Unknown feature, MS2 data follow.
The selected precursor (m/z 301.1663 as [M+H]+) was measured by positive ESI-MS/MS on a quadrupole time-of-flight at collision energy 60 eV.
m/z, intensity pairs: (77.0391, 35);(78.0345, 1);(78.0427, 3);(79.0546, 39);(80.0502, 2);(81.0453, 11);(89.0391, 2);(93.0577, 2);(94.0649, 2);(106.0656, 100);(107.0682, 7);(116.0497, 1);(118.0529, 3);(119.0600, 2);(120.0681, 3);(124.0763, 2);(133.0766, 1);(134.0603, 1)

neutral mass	300.1586
precursor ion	C16H21N4O2+
fragments	118.0529 C7H6N2+, 106.0656 C7H8N+, 81.0453 C4H5N2+, 77.0391 C6H5+
formula	C16H20N4O2
rdbe	9
groups	amide; pyridine; pyrazole
smiles	Cc1ccc(C(=O)NCC2CCOC2c2cn[nH]c2)nc1C
name	5,6-dimethyl-N-{[(2S,3R)-2-(1H-pyrazol-4-yl)oxolan-3-yl]methyl}pyridine-2-carboxamide
